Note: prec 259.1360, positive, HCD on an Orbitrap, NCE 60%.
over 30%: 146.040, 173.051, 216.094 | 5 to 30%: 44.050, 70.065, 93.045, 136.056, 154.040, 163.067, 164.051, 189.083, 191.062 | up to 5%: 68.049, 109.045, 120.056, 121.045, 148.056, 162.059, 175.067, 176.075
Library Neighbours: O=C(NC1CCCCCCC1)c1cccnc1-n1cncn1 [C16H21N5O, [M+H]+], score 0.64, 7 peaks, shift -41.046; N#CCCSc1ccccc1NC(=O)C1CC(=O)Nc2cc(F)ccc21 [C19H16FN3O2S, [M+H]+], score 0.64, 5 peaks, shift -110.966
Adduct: [M+H]+
Neutral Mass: 258.1281
Formula: C14H15FN4
Diagnostic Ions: 109.045 = fluorobenzyl
Rdbe: 9
Smiles: Fc1ccc(-c2cncc(N3CCNCC3)n2)cc1
Name: 2-(4-fluorophenyl)-6-(piperazin-1-yl)pyrazine
